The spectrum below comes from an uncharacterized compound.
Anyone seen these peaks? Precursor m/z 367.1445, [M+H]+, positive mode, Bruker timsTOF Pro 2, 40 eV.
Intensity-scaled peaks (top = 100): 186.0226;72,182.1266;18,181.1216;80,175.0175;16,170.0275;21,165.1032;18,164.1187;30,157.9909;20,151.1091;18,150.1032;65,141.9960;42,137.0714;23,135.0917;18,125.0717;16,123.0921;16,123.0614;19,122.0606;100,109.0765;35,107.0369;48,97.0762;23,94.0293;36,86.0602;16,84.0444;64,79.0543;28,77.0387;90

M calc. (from [M+H]+): 367.1445 - 1.0073 = 366.1372 Da
Searched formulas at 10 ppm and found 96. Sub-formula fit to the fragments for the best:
C13H23FN4O5S -0.3 ppm, 100%
C11H17F3N8O3 -0.9 ppm, 100%
C14H16F2N8O2 +2.2 ppm, 100%
C16H22N4O4S +2.9 ppm, 98%
On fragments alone C16H22N4O4S and C11H17F3N8O3 are a draw. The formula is C16H22N4O4S (+2.9 ppm, RDBE 8).
Going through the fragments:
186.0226 C7H8NO3S+, loss of C9H15N3O
164.1187 C9H14N3+, loss of C7H9NO4S
150.1032 C8H12N3+, loss of C8H11NO4S
141.9960 C5H4NO2S+, loss of C11H19N3O2
137.0714 C7H9N2O+, loss of C9H14N2O3S
122.0606 C7H8NO+, loss of C9H15N3O3S
109.0765 C6H9N2+, loss of C10H14N2O4S
94.0293 C5H4NO+, loss of C11H19N3O3S
84.0444 C4H6NO+, loss of C12H17N3O3S
Structural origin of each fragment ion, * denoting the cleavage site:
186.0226 *S(=O)(=O)c1ccc(OCC)nc1
141.9960 *c1ccc(S(*)(=O)=O)cn1
122.0606 *c1ccc(OCC)nc1
109.0765 *C(*)c1cnn(CC)c1
The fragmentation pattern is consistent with n1(CC)cc(C2OCCC2NS(=O)(=O)c2ccc(OCC)nc2)cn1, formula C16H22N4O4S.
